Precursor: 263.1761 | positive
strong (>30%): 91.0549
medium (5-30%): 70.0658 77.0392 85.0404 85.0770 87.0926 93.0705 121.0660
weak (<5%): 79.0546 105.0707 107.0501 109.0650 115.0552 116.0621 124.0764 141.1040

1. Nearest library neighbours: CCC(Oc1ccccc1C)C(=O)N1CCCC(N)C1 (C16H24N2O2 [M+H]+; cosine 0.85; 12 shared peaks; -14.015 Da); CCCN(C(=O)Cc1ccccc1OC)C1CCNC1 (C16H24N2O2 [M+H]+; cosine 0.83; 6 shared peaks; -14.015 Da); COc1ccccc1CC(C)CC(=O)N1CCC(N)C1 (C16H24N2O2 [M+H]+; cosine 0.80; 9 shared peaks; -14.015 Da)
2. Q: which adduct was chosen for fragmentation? [M+H]+
3. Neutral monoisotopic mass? 262.1681
4. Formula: C15H22N2O2
5. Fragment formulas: 121.0660 C8H9O+; 93.0705 C7H9+; 91.0549 C7H7+; 87.0926 C4H11N2+; 85.0770 C4H9N2+; 85.0404 C3H5N2O+; 77.0392 C6H5+; 70.0658 C4H8N+
6. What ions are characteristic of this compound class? 77.0392 = phenyl, 70.0658 = pyrrolinium (proline/pyrrolidine immonium)
7. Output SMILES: C1CC(N)CN1C(=O)C(CC)Oc1cccc(C)c1
8. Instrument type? Bruker timsTOF Pro 2
9. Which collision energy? 60 eV
10. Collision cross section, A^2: 164.0
